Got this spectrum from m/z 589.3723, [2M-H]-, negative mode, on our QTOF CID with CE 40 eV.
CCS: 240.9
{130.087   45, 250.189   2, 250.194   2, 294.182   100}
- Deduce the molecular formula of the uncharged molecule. C15H25N3O3
- DBE: 5
- Elucidated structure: Cc1nn(C)c(C)c1CCC(=O)NC(CC(C)C)C(=O)O
